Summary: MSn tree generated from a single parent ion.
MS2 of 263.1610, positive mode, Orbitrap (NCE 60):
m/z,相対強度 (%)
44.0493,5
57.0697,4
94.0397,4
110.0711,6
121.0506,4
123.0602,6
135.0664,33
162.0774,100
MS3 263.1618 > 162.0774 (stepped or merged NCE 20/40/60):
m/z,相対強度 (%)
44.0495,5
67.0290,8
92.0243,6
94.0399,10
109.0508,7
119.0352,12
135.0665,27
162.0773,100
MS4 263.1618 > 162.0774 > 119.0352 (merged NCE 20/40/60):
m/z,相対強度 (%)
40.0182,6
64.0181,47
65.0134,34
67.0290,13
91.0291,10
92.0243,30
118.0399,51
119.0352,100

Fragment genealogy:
C12H19N6O+ -(C5H11NO)-> C7H8N5+ -(C2H5N)-> C5H3N4+
Ion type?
[M+H]+
Identify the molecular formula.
C12H18N6O
Translate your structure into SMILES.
CC(Nc1ncnc2nc[nH]c12)C(=O)NC(C)(C)C
